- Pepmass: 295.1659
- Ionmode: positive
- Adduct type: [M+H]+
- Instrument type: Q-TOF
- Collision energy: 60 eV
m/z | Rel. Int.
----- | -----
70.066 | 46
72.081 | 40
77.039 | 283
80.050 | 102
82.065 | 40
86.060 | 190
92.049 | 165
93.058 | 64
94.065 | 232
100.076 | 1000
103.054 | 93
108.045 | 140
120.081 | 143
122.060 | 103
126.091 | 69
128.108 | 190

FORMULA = C15H22N2O4
SMILES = CC(=O)Nc1ccc(OCC(O)CN2CCOCC2)cc1
